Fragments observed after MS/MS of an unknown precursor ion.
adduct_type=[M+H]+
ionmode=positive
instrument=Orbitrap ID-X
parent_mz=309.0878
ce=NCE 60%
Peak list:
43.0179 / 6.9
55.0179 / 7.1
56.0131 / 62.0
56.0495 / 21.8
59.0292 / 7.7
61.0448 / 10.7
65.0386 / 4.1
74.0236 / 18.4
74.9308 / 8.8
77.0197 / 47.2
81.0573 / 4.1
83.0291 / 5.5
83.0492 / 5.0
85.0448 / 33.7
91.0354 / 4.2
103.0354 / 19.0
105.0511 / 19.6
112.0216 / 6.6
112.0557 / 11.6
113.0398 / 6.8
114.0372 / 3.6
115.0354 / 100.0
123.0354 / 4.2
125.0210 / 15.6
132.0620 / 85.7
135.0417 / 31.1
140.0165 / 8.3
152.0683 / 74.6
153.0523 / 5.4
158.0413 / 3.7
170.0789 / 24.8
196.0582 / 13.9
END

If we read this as [M+H]+, the neutral should be 309.0878 - 1.0073 = 308.0805 Da.
Within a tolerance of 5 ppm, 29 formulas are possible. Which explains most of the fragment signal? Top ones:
C12H15F3N2O2S -0.4 ppm, 99%
C9H13F5N2O4 +3.2 ppm, 76%
C15H14F2N2OS +3.4 ppm, 72%
C9H16F4N2O3S -4.1 ppm, 77%
C11H14F2N2O6 -4.8 ppm, 83%
Peak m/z 135.0417 is consistent with C6H6F3+, a subformula of C12H15F3N2O2S but not of C11H14F2N2O6.
The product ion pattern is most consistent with C12H15F3N2O2S (mass error -0.4 ppm, RDBE 5).
So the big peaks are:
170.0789 C6H11F3NO+, loss of C6H5NOS
152.0683 C6H9F3N+, loss of C6H7NO2S
135.0417 C6H6F3+, loss of C6H10N2O2S
132.0620 C6H8F2N+, loss of C6H8FNO2S
115.0354 C6H5F2+, loss of C6H11FN2O2S
77.0197 C3H3F2+, loss of C9H13FN2O2S
56.0131 C2H2NO+, loss of C10H14F3NOS
Matched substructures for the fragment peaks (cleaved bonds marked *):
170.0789 *N1CCC(O)(C(F)(F)F)CC1
152.0683 *N1CCC(*)(C(F)(F)F)CC1
With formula C12H15F3N2O2S, the structure that explains the spectrum is Cc1cscc1NC(=O)N1CCC(O)(C(F)(F)F)CC1.
